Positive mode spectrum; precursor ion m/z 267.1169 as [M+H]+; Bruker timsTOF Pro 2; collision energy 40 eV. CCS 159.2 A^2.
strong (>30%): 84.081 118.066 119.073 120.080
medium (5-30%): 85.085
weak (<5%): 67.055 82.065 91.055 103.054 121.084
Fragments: 119.073 C8H9N+, 118.066 C8H8N+, 84.081 C5H10N+
Formula: C13H18N2O2S
Rdbe: 6
Groups: secondary amine, aniline nitrogen, sulfonamide, benzene ring, piperidine
Smiles: O=S(=O)(C1CCCNC1)N1CCc2ccccc21
